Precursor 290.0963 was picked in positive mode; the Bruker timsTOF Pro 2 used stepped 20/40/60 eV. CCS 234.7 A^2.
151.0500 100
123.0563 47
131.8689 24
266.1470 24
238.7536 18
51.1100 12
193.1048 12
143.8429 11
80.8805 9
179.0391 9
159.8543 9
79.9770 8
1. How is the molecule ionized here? [M+H]+
2. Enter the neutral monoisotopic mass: 289.0885
3. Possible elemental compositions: C8H21Cl2N5S (-1.6 ppm), C14H15N3O2S (+1.8 ppm), C19H12FNO (-4.4 ppm), C8H20ClN3O4S (+9.4 ppm); 40 CHNOPSFCl formulas within 10 ppm
4. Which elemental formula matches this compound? C14H15N3O2S
5. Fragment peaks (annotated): 179.0391 C9H9NOS+; 151.0500 C7H7N2O2+; 123.0563 C6H7N2O+
6. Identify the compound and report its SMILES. CSc1ccccc1NC(=O)Cn1nc(C)ccc1=O
